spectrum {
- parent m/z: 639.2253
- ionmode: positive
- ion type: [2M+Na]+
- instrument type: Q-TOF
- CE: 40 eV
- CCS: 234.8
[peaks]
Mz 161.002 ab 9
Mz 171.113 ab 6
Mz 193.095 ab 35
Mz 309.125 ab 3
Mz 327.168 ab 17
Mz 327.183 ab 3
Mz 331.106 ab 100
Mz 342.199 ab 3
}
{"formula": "C15H17FN2O4", "precursor_ion": "C30H34F2N4NaO8+", "fragments": "331.106 C15H17FN2NaO4+; 193.095 C8H14N2NaO2+; 171.113 C8H15N2O2+", "smiles": "CCCN(C(=O)c1c(O)cccc1F)C1CC(=O)N(C)C1=O"}
